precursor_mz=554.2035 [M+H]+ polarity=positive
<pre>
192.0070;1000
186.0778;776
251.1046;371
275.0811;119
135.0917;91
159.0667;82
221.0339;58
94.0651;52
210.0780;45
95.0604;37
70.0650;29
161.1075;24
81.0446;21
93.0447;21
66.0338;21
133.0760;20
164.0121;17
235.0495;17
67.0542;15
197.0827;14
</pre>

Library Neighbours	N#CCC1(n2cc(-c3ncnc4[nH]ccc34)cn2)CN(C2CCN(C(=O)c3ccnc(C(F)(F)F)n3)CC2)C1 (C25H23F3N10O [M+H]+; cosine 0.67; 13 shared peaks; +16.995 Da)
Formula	C26H23F4N9O
Groups	amide, tertiary amine, nitrile, pyridine, piperidine, pyrazole, pyrimidine
Smiles	C1CC(N2CC(CC#N)(n3cc(-c4ncnc5[nH]ccc45)cn3)C2)CCN1C(=O)c1ccnc(C(F)(F)F)c1F
Name	Itacitinib
Instrument	Orbitrap ID-X
Collision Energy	NCE 60
